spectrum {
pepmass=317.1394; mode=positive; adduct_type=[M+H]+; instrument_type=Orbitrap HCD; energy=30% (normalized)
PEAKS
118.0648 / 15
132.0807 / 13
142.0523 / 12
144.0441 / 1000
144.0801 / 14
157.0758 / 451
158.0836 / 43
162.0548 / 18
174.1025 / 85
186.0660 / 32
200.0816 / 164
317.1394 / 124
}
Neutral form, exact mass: 316.1324
Which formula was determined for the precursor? C19H17N4O+
Annotated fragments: 200.0816 C11H10N3O+; 174.1025 C10H12N3+; 158.0836 C10H10N2+; 157.0758 C10H9N2+; 144.0441 C9H6NO+
Formula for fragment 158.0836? C10H10N2+
Product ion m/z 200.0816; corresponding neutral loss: C8H7N
Candidate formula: C19H16N4O
RDBE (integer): 14
Which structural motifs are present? amide; benzene ring; indole
Any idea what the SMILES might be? Cn1cc(C=NNC(=O)c2cccc3cc[nH]c23)c2ccccc21
